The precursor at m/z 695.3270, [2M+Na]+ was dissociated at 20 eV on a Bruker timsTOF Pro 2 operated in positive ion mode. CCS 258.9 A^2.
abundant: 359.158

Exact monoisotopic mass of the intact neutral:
336.1685
Give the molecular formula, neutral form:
C17H24N2O5
Major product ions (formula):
359.158 C17H24N2NaO5+
